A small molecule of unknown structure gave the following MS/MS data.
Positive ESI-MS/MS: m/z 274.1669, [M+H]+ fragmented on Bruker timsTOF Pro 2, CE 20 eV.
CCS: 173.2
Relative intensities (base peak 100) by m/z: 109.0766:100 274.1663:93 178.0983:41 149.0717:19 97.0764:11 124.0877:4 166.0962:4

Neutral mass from [M+H]+: 274.1669 - 1.0073 = 273.1596 Da.
Even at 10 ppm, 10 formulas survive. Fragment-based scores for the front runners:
C11H20FN5O2 -1.8 ppm, 64%
C14H19N5O +2.4 ppm, 98%
C12H24N3O2P -3.6 ppm, 64%
C13H24ClN3O -4.3 ppm, 64%
C11H23N5OS -9.9 ppm, 64%
Record: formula C14H19N5O; mass accuracy +2.4 ppm; RDBE 8; chosen by fragment support.
What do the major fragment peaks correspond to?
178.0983 C9H12N3O+, loss of C5H8N2
149.0717 C8H9N2O+, loss of C6H11N3
124.0877 C6H10N3+, loss of C8H10N2O
109.0766 C6H9N2+, loss of C8H11N3O
97.0764 C5H9N2+, loss of C9H11N3O
Fragment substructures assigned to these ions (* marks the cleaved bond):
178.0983 *CNC(=O)c1cncnc1C(C)C
149.0717 *C(=O)c1cncnc1C(C)C
124.0877 *NCc1cnn(C)c1C
109.0766 *Cc1cnn(C)c1C
So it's Cc1c(CNC(=O)c2cncnc2C(C)C)cnn1C, which fits C14H19N5O.
